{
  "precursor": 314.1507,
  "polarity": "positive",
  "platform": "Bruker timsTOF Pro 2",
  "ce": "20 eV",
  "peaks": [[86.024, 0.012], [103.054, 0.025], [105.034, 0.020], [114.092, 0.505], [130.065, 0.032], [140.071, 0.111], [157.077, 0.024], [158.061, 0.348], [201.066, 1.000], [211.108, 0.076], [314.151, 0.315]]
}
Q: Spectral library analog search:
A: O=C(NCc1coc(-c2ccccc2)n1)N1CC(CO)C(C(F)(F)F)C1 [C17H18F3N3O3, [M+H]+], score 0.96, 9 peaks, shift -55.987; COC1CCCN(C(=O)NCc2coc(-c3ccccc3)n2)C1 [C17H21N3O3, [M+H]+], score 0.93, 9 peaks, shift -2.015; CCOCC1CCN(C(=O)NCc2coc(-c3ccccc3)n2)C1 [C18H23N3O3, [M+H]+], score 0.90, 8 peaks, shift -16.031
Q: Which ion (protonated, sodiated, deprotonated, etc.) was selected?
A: [M+H]+
Q: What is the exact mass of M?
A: 313.1426
Q: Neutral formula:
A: C17H19N3O3
Q: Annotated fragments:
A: 201.066 C11H9N2O2+; 158.061 C10H8NO+; 140.071 C7H10NO2+; 130.065 C9H8N+; 114.092 C6H12NO+
Q: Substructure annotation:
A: urea, benzene ring, morpholine, pyrrolidine
Q: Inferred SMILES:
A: C(=O)(NCc1coc(-c2ccccc2)n1)N1C2CCC1COC2
